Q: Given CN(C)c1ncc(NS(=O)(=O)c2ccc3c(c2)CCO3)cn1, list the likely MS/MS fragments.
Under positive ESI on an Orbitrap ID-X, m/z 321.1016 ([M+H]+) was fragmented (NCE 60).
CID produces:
m/e | int
:-: | :-:
82.052 | 29
96.055 | 18
109.063 | 66
110.071 | 16
111.079 | 45
123.066 | 84
137.082 | 11
138.090 | 100
